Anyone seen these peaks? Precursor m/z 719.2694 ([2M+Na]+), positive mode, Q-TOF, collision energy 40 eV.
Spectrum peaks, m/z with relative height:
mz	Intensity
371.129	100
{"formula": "C17H18F2N4O2"}
